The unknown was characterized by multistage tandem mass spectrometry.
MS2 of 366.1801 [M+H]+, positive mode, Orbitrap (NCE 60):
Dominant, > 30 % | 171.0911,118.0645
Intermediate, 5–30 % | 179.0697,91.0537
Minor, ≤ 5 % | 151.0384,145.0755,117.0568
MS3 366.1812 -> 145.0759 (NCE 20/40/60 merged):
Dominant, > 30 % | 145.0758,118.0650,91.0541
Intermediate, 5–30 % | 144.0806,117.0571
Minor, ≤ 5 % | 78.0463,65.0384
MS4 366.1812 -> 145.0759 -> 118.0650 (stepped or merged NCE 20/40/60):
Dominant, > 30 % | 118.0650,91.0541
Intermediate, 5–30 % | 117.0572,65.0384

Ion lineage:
C21H24N3O3+ -(C12H15NO3)-> C9H9N2+ -(CHN)-> C8H8N+
formula	C21H23N3O3
smiles	COC(=O)c1cc(CNC(C)c2ncc(-c3ccccc3)[nH]2)ccc1OC
